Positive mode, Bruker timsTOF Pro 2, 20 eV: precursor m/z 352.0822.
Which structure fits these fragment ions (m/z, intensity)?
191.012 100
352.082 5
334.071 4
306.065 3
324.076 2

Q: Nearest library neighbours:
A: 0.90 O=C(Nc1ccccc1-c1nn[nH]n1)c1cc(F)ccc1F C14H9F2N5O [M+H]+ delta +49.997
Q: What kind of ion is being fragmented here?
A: [M+H]+
Q: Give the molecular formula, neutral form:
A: C15H9F4N5O
Q: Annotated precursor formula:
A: C15H10F4N5O+
Q: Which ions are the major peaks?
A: 334.071 C15H8F4N5+, 191.012 C8H3F4O+
Q: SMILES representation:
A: O=C(Nc1ccccc1-c1nn[nH]n1)c1cccc(C(F)(F)F)c1F
Q: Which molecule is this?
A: 2-fluoro-N-[2-(2H-1,2,3,4-tetrazol-5-yl)phenyl]-3-(trifluoromethyl)benzamide
